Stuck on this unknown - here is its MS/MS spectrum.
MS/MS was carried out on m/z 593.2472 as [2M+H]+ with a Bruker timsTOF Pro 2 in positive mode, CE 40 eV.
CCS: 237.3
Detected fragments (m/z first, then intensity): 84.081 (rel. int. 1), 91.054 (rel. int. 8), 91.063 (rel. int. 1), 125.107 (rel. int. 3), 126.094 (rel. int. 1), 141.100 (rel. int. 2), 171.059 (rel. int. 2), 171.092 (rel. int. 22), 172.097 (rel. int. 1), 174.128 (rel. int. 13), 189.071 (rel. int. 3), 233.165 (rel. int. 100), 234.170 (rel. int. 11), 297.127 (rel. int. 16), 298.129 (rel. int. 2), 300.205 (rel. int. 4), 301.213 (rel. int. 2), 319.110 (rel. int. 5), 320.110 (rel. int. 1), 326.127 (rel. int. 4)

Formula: C14H20N2O3S
Smiles: CC(=O)NC1CCCN(S(=O)(=O)Cc2ccccc2)C1
Name: N-(1-phenylmethanesulfonylpiperidin-3-yl)acetamide
